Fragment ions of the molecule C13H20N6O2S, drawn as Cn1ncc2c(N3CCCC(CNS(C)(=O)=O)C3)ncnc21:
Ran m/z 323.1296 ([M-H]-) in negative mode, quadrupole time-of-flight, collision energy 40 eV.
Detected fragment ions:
- W (0-5%): 64.9715, 146.0475, 187.0870, 323.1309
- M (5-30%): 63.9632, 78.9725, 78.9861, 133.0513, 161.0705, 189.0698, 214.1113, 245.1516
- S (30-100%): 93.9973, 148.0633, 216.1261
CCS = 178.6
